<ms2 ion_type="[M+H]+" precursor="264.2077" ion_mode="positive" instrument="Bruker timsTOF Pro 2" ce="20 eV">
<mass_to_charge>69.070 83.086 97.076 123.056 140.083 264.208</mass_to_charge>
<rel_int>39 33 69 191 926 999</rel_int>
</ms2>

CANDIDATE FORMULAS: C12H26FN3O2 (-1.8 ppm), C15H25N3O (+2.5 ppm), C13H30NO2P (-3.8 ppm), C8H22FN9 (+8.4 ppm); 5 CHNOPSFCl formulas within 10 ppm
FORMULA: C15H25N3O
PRECURSOR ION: C15H26N3O+
FRAGMENTS: 140.083 C6H10N3O+; 123.056 C6H7N2O+; 97.076 C5H9N2+; 83.086 C6H11+; 69.070 C5H9+
SMILES: C(CC)(NC(=O)c1cnn(C)c1C)C1CCCCC1
NAME: N-(1-cyclohexylpropyl)-1,5-dimethyl-1H-pyrazole-4-carboxamide
